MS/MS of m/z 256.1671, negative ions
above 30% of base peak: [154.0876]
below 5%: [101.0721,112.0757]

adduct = [M-H]-
formula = C12H23N3O3
fragments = 154.0876 C8H12NO2-; 112.0757 C6H10NO-; 101.0721 C4H9N2O-
smiles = O=C(N)CC(NC(=O)NC(C)C)C1CCOCC1
instrument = Bruker timsTOF Pro 2
collision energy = 20 eV
ccs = 164.1
